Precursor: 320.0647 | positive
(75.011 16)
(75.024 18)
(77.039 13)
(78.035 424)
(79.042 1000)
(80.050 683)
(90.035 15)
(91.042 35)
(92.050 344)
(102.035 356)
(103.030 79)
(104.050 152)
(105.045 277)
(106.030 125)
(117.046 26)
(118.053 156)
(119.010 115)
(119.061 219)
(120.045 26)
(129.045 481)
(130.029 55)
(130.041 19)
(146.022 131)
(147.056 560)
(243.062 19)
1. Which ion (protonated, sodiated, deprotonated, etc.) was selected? [M+H]+
2. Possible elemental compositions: C11H20Cl2FNO2S (-0.5 ppm), C10H6FN9O3 (-1.1 ppm), C15H8F3N3O2 (+1.8 ppm), C9H19ClFN3O2S2 (-5.3 ppm); 74 CHNOPSFCl formulas within 10 ppm
3. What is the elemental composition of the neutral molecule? C15H8F3N3O2
4. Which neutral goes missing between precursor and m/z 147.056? C7H2F3NO
5. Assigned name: 5-(pyridin-3-yl)-N-(2,3,4-trifluorophenyl)-1,2-oxazole-3-carboxamide
6. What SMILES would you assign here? O=C(Nc1ccc(F)c(F)c1F)c1cc(-c2cccnc2)on1
7. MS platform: Bruker timsTOF Pro 2
8. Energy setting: 60 eV
9. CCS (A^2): 179.1
